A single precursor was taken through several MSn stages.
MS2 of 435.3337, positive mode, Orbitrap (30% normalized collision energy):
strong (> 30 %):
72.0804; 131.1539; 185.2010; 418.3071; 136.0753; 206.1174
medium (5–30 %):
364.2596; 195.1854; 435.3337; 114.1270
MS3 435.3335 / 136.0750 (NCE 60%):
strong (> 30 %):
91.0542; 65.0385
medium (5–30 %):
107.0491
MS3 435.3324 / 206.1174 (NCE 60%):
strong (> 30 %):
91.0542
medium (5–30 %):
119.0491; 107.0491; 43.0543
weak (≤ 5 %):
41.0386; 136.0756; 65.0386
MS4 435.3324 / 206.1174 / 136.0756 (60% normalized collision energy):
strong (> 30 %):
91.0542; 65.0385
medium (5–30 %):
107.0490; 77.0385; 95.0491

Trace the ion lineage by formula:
C24H43N4O3+, minus C16H33N3O2 gives C8H10NO+
C24H43N4O3+, minus C12H27N3O gives C12H16NO2+, minus C4H6O gives C8H10NO+
1. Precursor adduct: [M+H]+
2. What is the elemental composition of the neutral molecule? C24H42N4O3
3. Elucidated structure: C(=O)(CCC)NC(Cc1ccc(O)cc1)C(=O)NCCCCCCCNCCCCN
4. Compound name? Philanthotoxin-74
